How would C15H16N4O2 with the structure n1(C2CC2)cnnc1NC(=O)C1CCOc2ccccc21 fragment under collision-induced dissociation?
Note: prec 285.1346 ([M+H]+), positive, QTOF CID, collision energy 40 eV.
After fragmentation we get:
77.0390=52, 79.0547=57, 95.0608=84, 103.0551=55, 105.0706=780, 125.0829=918, 133.0655=1000, 150.0667=44
CCS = 160.8
